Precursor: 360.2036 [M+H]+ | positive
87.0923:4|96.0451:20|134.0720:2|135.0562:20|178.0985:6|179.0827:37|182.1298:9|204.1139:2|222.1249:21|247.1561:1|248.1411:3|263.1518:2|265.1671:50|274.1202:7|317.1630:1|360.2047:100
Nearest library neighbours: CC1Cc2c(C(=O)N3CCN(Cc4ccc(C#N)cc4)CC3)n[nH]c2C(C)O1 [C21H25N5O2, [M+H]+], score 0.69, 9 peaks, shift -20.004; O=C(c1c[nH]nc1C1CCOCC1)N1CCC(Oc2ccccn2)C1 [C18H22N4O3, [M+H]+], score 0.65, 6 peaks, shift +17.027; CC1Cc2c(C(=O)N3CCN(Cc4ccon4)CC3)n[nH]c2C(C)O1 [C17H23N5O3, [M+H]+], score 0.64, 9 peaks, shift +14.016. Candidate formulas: C12H31Cl2N7O (-1.1 ppm), C18H25N5O3 (+1.6 ppm), C12H27F2N5O5 (-4.7 ppm), C12H30ClN5O5 (+7.7 ppm), C16H24F3N5O (+8.4 ppm); 40 CHNOPSFCl formulas within 10 ppm. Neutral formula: C18H25N5O3. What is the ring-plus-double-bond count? 9. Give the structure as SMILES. N1(C(=O)c2n[nH]c3c2CC(C)OC3C)CCN(Cc2ncoc2C)CC1. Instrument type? Bruker timsTOF Pro 2. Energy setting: stepped 20/40/60 eV. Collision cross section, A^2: 195.3.
